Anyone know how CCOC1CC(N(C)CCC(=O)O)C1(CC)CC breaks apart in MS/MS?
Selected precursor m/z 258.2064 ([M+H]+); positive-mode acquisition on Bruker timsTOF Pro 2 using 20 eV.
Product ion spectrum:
m/z;rel. int.;Ion
81.071;5;C6H9+
85.066;13;C5H9O+
99.081;3;C6H11O+
104.071;3;C4H10NO2+
109.102;100;C8H13+
113.097;6;C7H13O+
127.112;2;C8H15O+
155.144;40;C10H19O+
212.165;17;C12H22NO2+
258.207;71;C14H28NO3+
